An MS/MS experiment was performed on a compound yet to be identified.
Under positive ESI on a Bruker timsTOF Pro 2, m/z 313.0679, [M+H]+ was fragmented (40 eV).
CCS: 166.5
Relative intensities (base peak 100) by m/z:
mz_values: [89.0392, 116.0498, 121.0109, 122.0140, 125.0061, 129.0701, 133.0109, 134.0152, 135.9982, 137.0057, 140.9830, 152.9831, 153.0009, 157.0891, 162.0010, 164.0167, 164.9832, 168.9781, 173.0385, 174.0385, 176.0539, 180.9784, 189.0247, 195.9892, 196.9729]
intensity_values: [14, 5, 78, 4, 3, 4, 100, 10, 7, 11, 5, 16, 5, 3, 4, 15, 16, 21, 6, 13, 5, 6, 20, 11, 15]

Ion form [M+H]+; neutral M computed as 313.0679 - 1.0073 = 312.0606.
Against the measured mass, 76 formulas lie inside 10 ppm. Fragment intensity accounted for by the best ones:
C11H10F2N6OS +0.4 ppm, 75%
C13H16N2O3S2 +1.2 ppm, 92%
C8H11F3N6O2S -3.2 ppm, 73%
Result: C13H16N2O3S2 explains the most MS/MS signal at +1.2 ppm, RDBE 7.
The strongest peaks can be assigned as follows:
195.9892 C8H6NOS2+, loss of C5H11NO2
176.0539 C10H10NS+, loss of C3H7NO3S
174.0385 C10H8NS+, loss of C3H9NO3S
Substructure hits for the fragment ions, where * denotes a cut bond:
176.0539 *c1nc(C)sc1-c1ccccc1
174.0385 *c1nc(C)sc1-c1ccccc1
Match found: C13H16N2O3S2 / Cc1nc(S(=O)(=O)NCC(C)O)c(-c2ccccc2)s1
